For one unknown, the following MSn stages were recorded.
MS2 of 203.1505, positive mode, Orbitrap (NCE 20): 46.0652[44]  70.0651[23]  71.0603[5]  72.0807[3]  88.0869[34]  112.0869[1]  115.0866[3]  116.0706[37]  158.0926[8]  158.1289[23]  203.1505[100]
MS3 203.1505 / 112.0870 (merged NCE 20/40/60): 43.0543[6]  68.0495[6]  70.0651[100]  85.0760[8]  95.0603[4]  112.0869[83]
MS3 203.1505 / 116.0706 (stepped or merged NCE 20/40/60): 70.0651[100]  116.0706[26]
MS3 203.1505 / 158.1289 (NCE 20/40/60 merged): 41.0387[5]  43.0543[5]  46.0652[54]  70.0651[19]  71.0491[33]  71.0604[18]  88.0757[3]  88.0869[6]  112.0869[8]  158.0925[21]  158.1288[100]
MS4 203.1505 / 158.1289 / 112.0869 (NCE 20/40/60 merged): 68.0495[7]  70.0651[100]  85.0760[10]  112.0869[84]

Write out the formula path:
C8H19N4O2+, minus C3H9NO2 gives C5H10N3+
C8H19N4O2+, minus C3H9N3 gives C5H10NO2+
C8H19N4O2+, minus CH3NO gives C7H16N3O+, minus C2H6O gives C5H10N3+
{"adduct": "[M+H]+", "formula": "C8H18N4O2", "np_class": "Amino acids and Peptides / Small peptides", "name": "(2S)-2-amino-5-[(N,N-dimethylcarbamimidoyl)amino]pentanoic acid", "smiles": "CN(C)C(N)=NCCCC(N)C(=O)O"}
